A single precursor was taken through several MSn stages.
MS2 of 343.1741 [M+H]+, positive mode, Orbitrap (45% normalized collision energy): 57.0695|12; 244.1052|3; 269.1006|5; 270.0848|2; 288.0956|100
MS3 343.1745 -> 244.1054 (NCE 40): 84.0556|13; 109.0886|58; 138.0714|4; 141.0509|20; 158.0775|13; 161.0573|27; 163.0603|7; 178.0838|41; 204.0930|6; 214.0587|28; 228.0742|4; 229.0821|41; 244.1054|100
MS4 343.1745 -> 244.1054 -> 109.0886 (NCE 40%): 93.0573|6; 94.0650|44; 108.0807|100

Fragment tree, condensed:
C16H22F3N4O+ -(C5H9NO)-> C11H13F3N3+
{"formula": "C16H21F3N4O", "smiles": "CC(C)CNC(=O)c1cc2nc(C(C)(C)C)cc(C(F)(F)F)n2n1"}
